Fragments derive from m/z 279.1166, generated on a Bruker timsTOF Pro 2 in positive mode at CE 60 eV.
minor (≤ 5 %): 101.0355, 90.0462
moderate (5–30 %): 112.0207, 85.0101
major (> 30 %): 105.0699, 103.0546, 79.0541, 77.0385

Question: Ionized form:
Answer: [M+H]+
Question: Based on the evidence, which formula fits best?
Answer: C14H18N2O2S
Question: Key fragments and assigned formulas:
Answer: 105.0699 C8H9+; 79.0541 C6H7+; 77.0385 C6H5+
Question: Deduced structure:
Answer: Cc1cccc(CSCC(=O)N2CCNC(=O)C2)c1
